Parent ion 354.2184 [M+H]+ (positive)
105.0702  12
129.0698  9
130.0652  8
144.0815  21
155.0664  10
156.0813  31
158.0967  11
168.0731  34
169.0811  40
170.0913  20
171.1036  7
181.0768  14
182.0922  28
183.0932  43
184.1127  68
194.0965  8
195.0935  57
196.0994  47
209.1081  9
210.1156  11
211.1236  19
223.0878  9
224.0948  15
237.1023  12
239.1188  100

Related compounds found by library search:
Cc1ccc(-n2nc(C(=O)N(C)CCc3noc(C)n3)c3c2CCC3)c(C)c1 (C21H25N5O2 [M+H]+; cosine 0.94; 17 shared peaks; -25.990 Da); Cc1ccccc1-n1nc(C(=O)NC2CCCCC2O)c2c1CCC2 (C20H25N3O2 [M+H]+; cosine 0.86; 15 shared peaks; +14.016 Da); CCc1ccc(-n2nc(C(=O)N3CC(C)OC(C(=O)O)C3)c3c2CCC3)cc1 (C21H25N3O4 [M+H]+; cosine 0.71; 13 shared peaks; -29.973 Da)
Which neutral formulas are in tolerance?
C21H27N3O2 (+2.3 ppm), C19H32NO3P (-2.4 ppm), C13H31N5O4S (+4.1 ppm); 31 CHNOPSFCl formulas within 10 ppm
What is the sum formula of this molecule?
C21H27N3O2
Top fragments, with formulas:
239.1188 C15H15N2O+; 224.0948 C14H12N2O+; 211.1236 C14H15N2+; 196.0994 C13H12N2+; 195.0935 C13H11N2+; 183.0932 C12H11N2+; 181.0768 C12H9N2+; 105.0702 C8H9+
The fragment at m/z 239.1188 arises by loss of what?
C6H13NO
Double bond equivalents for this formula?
10
Please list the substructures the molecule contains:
amide; alcohol; benzene ring; pyrazole
Proposed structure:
Cc1ccc(-n2nc(C(=O)NC3CCCCC3O)c3c2CCC3)c(C)c1
Which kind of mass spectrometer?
Bruker timsTOF Pro 2
CE:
60 eV
CCS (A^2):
194.9
